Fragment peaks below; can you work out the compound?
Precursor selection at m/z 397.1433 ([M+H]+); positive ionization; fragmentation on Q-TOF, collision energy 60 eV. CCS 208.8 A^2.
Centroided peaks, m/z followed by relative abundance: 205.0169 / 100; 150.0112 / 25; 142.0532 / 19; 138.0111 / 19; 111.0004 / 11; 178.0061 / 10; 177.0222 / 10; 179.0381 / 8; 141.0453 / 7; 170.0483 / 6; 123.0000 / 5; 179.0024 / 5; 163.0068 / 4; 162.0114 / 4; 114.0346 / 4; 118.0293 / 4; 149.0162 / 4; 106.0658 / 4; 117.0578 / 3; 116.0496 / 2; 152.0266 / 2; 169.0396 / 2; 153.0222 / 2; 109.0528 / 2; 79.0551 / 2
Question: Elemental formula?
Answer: C21H21ClN4O2
Question: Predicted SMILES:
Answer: c1c(C(=O)Nc2cccc(NC(=O)CCC)c2C)cnn1-c1ccccc1Cl
